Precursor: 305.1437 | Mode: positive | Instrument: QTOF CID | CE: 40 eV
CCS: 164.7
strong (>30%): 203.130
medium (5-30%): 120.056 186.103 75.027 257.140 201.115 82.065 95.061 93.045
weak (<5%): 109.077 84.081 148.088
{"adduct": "[M+H]+", "neutral_mass": "304.1358", "precursor_ion": "C15H21N4OS+", "fragments": "257.140 C14H17N4O+, 203.130 C11H15N4+, 186.103 C11H12N3+, 120.056 C6H6N3+, 75.027 C3H7S+", "neutral_losses": "CH4S (methanethiol) to 257.140", "diagnostic_ions": "84.081 = tetrahydropyridinium (piperidine type)", "formula": "C15H20N4OS", "rdbe": "8", "groups": "amide, thioether, pyridine, piperidine", "smiles": "C1CC(c2nnc3ccccn23)CCN1C(=O)CCSC", "name": "3-(methylsulfanyl)-1-(4-{[1,2,4]triazolo[4,3-a]pyridin-3-yl}piperidin-1-yl)propan-1-one"}
